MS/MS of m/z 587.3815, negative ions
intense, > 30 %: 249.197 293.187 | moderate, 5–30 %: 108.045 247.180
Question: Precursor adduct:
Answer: [2M-H]-
Question: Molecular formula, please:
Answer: C16H26N2O3
Question: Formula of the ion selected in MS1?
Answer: C32H51N4O6-
Question: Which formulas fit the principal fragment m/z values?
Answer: 293.187 C16H25N2O3-; 249.197 C15H25N2O-; 247.180 C15H23N2O-
Question: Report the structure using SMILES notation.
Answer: NCC1CCC(CNC(=O)C2(C(=O)O)CC=CCC2)CC1
Question: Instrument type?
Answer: Bruker timsTOF Pro 2
Question: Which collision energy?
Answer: stepped 20/40/60 eV
Question: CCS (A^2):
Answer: 253.8
